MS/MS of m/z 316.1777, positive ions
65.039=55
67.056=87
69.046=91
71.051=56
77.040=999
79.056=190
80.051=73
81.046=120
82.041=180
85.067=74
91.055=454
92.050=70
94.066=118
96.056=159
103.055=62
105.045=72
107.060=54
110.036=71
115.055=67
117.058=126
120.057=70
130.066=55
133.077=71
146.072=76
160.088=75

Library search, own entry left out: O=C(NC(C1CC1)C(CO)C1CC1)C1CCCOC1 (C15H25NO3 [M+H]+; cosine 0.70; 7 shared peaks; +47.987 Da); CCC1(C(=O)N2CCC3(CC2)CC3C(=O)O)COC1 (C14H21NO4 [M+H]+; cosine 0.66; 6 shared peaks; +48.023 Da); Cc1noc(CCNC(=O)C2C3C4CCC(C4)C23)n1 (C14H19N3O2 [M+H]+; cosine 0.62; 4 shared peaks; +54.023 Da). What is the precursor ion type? [M+H]+. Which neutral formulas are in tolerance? C11H24F3N5S (-0.1 ppm), C16H21N5O2 (+2.9 ppm), C12H27ClFN3O3 (-6.6 ppm); 24 CHNOPSFCl formulas within 10 ppm. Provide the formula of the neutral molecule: C16H21N5O2. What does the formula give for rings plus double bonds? 9. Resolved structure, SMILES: C#CCCC1(CCC(=O)Nc2cnn(CC3CCCO3)c2)N=N1. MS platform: Bruker timsTOF Pro 2. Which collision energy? 60 eV. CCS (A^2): 179.4.
